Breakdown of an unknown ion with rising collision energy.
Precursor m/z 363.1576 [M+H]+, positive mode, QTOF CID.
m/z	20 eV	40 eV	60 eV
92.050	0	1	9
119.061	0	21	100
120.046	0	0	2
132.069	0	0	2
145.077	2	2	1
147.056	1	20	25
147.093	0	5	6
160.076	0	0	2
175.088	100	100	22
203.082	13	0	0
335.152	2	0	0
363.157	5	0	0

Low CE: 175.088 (C10H11N2O+) most intense. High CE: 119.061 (C7H7N2+) most intense.
1. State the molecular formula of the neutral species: C19H18N6O2
2. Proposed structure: CCn1c(=O)n(CC(=O)Nc2cccc(-n3ccnn3)c2)c2ccccc21
